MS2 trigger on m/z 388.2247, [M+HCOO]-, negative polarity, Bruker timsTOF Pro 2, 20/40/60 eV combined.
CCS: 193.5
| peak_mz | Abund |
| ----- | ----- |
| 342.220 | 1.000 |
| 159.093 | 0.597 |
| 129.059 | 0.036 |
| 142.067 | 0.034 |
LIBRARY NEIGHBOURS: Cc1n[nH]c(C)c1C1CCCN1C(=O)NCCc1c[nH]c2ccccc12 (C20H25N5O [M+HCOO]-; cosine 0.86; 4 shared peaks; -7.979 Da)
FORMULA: C20H29N3O2
PRECURSOR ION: C21H30N3O4-
FRAGMENTS: 342.220 C20H28N3O2-, 159.093 C10H11N2-, 142.067 C10H8N-, 129.059 C9H7N-
RDBE: 8
SMILES: CC(O)(CNC(=O)NCCc1c[nH]c2ccccc12)C1CCCCC1
